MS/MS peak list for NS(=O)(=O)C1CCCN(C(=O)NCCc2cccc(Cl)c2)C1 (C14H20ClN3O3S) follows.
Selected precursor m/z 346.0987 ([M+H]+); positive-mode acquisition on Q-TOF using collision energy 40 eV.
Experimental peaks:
strong (>30%): 84.081 [C5H10N+]
medium (5-30%): 139.031 [C8H8Cl+] 148.043 [C5H10NO2S+] 165.069 [C5H13N2O2S+]
weak (<5%): 103.055 [C8H7+]
